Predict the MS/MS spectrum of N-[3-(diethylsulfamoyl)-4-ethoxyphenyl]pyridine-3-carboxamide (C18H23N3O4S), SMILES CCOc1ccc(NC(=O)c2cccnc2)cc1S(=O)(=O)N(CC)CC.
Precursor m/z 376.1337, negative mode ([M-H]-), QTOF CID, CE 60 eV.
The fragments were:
strong (>30%): 134.0247
medium (5-30%): 78.0348 [C5H4N-] 106.0300 [C6H4NO-] 133.0171 149.0119 199.0513 212.0600 [C12H8N2O2-] 227.0469
CCS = 191.9
